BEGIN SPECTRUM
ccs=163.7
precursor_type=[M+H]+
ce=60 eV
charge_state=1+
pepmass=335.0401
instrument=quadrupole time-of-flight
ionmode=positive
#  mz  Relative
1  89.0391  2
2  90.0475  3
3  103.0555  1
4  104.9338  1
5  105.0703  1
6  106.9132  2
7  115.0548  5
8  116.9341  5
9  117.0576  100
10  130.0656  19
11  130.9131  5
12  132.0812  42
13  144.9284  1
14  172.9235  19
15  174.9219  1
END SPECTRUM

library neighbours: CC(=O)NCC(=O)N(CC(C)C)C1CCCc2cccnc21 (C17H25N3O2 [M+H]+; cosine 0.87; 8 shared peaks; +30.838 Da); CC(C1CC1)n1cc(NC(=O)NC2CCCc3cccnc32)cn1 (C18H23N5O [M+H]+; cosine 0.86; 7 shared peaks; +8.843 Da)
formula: C15H15BrN2O2
rdbe: 9
smiles: CN(C(=O)c1ccoc1Br)C1CCCc2cccnc21
